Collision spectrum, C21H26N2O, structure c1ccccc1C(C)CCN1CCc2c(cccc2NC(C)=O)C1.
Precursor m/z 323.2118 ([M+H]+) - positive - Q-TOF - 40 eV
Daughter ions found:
dominant, over 30%: 132.081 [C9H10N+] | intermediate, 5 to 30%: 91.055 [C7H7+]; 105.071 [C8H9+]; 117.058 [C8H7N+]; 120.081 [C8H10N+]; 134.097 [C9H12N+]; 174.092 [C11H12NO+]; 323.212 [C21H27N2O+] | minor, up to 5%: 115.055 [C9H7+]; 130.066 [C9H8N+]; 133.066 [C9H9O+]; 162.092 [C10H12NO+]; 191.119 [C11H15N2O+]
